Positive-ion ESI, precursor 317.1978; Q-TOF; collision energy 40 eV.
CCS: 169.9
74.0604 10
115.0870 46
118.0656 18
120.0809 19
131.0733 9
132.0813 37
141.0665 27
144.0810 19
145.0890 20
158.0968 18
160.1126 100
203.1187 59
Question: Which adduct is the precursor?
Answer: [M+H]+
Question: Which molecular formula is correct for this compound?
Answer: C17H24N4O2
Question: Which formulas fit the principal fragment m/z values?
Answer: 203.1187 C12H15N2O+; 160.1126 C11H14N+; 145.0890 C10H11N+; 144.0810 C10H10N+; 141.0665 C6H9N2O2+; 132.0813 C9H10N+; 120.0809 C8H10N+; 115.0870 C5H11N2O+
Question: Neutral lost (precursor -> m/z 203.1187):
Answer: C5H10N2O
Question: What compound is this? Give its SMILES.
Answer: CC(=O)NC1CN(C(=O)NCC2CCN(C)c3ccccc32)C1
